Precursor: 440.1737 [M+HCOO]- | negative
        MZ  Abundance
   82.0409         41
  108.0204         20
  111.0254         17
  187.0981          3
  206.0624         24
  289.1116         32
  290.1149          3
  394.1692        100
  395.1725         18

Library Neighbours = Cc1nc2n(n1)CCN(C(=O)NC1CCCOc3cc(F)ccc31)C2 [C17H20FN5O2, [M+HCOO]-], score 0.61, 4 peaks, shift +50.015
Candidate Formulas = C21H22FN5O2 (-0.6 ppm), C18H28F3NO3S (+3.3 ppm), C14H27FN5O5P (+5.3 ppm); 86 CHNOPSFCl formulas within 10 ppm
Formula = C21H22FN5O2
Neutral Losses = CH2O2 (formic acid from the adduct) to 394.1692
Smiles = O=C(Nc1ccn(CCc2ccncc2)n1)NC1CCCOc2cc(F)ccc21
Instrument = Bruker timsTOF Pro 2
Collision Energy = 20/40/60 eV combined
Ccs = 213.0
